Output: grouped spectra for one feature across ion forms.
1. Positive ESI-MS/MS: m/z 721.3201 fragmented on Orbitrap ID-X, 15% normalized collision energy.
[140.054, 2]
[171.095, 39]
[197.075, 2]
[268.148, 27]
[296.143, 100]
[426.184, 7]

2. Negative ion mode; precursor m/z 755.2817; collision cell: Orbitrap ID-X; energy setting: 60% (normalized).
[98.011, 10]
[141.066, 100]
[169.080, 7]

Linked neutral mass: 720.3128 from 721.3201 as [M+H]+, 720.3123 from 755.2817 as [M+Cl]-
formula	C37H48N6O5S2
fragments	from the [M+H]+ precursor, 426.184 C23H28N3O3S+, 296.143 C14H22N3O2S+, 268.148 C13H22N3OS+, 171.095 C8H15N2S+
class	Amino acids, peptides, and analogues
name	ritonavir
smiles	CC(C)c1nc(CN(C)C(=O)NC(C(=O)NC(Cc2ccccc2)CC(O)C(Cc2ccccc2)NC(=O)OCc2cncs2)C(C)C)cs1
